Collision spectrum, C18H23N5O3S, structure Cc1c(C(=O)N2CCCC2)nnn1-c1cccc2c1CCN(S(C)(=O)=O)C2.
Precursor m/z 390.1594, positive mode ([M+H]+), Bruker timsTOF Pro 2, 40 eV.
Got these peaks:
[
• 98.061 [100] = C5H8NO+
• 213.103 [100]
• 184.100 [63]
• 158.097 [47]
• 291.080 [37]
• 186.091 [37]
• 199.087 [36]
• 185.107 [35]
• 184.076 [33]
• 240.149 [33]
• 185.083 [29] = C10H9N4+
• 211.087 [28] = C13H11N2O+
• 183.092 [23] = C12H11N2+
• 255.149 [21]
• 187.100 [19]
• 282.161 [19] = C17H20N3O+
]
